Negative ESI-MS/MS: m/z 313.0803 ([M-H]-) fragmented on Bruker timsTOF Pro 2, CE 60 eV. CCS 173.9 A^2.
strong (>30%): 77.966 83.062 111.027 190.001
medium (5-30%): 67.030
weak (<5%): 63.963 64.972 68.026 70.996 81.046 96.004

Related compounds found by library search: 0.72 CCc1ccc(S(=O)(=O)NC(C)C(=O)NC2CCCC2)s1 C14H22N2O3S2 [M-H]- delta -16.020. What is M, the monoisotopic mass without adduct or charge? 314.0871. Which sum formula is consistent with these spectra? C12H18N4O2S2. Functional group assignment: sulfonamide; thiophene. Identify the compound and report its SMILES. Cc1cc(S(=O)(=O)NCc2ncnn2C(C)C)sc1C.
